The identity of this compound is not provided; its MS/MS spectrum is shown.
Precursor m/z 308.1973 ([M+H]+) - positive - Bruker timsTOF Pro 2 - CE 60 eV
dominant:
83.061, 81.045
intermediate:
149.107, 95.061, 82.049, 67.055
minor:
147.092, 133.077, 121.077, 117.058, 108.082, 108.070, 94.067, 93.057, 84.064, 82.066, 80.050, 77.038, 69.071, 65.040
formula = C16H25N3O3
smiles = COCC1(C(=O)O)CCCN1Cc1ccnn1C1CCCC1
